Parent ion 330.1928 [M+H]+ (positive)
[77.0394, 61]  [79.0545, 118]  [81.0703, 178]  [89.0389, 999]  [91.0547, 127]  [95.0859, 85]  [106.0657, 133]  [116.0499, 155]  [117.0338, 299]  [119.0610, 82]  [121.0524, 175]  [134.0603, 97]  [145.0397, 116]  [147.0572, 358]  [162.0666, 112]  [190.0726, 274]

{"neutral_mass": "329.1852", "candidate_formulas": "C17H23N5O2 (+1.1 ppm), C14H27ClF3N3 (+2.9 ppm), C9H28ClN9S (-6.6 ppm), C12H29FN3O4P (-7.4 ppm); 27 CHNOPSFCl formulas within 10 ppm", "formula": "C17H23N5O2", "diagnostic_ions": "77.0394 = phenyl", "smiles": "NC(=O)c1ccc(-c2nnn(CCCCC3CCOCC3)n2)cc1", "instrument": "Bruker timsTOF Pro 2", "collision_energy": "40 eV", "ccs": "171.7"}
